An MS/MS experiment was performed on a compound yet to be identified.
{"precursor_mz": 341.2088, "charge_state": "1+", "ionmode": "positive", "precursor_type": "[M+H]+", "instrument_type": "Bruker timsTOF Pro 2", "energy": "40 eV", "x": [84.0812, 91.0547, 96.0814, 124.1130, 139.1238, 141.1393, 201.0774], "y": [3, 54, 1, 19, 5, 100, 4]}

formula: C18H24N6O
smiles: CC1CN2CCCC2CN1C(=O)Nc1cn(Cc2ccccc2)nn1
